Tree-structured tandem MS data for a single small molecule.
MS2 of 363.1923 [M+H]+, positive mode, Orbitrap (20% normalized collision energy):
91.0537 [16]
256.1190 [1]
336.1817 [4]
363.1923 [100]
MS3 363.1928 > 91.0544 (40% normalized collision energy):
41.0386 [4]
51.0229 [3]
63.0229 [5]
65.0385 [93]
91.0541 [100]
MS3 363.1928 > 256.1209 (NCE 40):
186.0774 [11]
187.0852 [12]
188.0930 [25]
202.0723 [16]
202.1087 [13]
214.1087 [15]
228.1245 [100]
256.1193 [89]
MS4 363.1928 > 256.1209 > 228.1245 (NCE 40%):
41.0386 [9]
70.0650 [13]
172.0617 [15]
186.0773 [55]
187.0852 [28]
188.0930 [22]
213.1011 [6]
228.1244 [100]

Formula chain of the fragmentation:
C20H23N6O+ -(C13H16N6O)-> C7H7+
C20H23N6O+ -(C7H9N)-> C13H14N5O+ -(CO)-> C12H14N5+
Formula: C20H22N6O
Name: 1-benzyl-4-{[(9-cyclopropyl-9H-purin-6-yl)amino]methyl}pyrrolidin-2-one
Smiles: O=C1CC(CNc2ncnc3c2ncn3C2CC2)CN1Cc1ccccc1
